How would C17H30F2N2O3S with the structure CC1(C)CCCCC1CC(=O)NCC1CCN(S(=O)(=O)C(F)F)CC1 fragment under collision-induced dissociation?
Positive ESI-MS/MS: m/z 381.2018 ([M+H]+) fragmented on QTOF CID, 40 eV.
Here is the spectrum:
m/e, RelativeIntensity, annotation
69.0703, 67, C5H9+
83.0858, 28, C6H11+
97.0889, 17, C6H11N+
98.0965, 11, C6H12N+
111.1173, 100, C8H15+
125.1330, 19, C9H17+
153.1281, 15, C10H17O+
162.0589, 48, C6H12NO2S+
164.0552, 3, C6H11FNOS+
212.0557, 86, C7H12F2NO2S+
214.0526, 6, C9H12NO3S+
229.0818, 24, C7H15F2N2O2S+
Ion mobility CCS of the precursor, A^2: 187.9
